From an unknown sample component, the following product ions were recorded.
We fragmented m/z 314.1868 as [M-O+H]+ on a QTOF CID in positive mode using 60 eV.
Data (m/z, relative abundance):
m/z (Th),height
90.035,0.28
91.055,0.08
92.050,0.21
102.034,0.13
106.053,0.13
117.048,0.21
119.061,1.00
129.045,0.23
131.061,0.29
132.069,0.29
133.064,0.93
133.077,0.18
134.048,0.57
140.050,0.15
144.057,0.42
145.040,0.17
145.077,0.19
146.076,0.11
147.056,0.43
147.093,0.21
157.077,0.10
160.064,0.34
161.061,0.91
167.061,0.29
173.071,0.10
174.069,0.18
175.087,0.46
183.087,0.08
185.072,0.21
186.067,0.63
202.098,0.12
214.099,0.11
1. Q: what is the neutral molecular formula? C18H23N3O3
2. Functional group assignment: amide, tertiary amine, benzene ring, morpholine
3. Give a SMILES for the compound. Cc1noc(C)c1CC(=O)Nc1ccccc1CN1CCOCC1
